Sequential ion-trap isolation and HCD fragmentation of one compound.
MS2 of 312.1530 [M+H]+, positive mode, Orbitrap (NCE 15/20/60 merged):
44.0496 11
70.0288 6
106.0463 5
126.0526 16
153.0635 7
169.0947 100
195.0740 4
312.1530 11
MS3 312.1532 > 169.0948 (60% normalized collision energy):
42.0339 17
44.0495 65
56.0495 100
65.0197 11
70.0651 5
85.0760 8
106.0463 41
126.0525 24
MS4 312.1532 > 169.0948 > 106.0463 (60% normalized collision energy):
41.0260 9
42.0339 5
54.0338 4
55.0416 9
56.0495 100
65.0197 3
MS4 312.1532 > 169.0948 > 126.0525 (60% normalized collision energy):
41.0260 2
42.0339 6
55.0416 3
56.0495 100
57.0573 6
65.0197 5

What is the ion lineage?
C12H21F3N3O3+ -(C6H9NO3)-> C6H12F3N2+ -(C2H6FN)-> C4H6F2N+
C12H21F3N3O3+ -(C6H9NO3)-> C6H12F3N2+ -(C2H5N)-> C4H7F3N+
Elemental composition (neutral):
C12H20F3N3O3
Structure, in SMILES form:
O=C(NCC1COCCO1)N1CCN(CC(F)(F)F)CC1
